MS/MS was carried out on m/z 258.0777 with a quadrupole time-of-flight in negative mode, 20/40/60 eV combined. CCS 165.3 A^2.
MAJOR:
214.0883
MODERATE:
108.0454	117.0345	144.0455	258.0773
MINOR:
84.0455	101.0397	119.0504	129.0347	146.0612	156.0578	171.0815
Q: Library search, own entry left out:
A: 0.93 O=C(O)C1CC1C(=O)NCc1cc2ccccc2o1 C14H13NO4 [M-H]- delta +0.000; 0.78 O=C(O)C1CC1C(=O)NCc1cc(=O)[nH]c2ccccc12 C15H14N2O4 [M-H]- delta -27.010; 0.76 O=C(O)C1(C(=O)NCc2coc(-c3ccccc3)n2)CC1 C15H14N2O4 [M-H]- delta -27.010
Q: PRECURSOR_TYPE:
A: [M-H]-
Q: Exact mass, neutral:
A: 259.0845
Q: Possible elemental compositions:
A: C14H13NO4 (+2.0 ppm), C12H15F2NOS (+2.8 ppm), C8H14N5O3P (+6.0 ppm), C7H18FN3O2S2 (+9.8 ppm); 21 CHNOPSFCl formulas within 10 ppm
Q: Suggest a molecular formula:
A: C14H13NO4
Q: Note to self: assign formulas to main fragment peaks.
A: 214.0883 C13H12NO2-; 144.0455 C9H6NO-; 117.0345 C8H5O-; 108.0454 C6H6NO-; 84.0455 C4H6NO-
Q: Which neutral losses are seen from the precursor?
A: CO2 (carbon dioxide) to 214.0883
Q: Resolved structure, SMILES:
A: O=C(O)C1(C(=O)NCc2cc3ccccc3o2)CC1
